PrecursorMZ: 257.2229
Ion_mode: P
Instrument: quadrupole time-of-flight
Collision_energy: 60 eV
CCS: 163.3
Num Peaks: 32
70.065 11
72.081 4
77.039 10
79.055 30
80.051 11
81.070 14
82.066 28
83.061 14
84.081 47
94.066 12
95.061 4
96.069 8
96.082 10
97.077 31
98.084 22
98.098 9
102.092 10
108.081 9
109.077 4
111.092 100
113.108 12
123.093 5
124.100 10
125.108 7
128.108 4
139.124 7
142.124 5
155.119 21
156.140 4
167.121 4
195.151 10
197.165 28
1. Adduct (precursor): [M+H]+
2. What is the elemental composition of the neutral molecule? C14H28N2O2
3. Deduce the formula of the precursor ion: C14H29N2O2+
4. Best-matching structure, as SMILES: CC(O)CN1CCN(CC2CCCCO2)CC1C
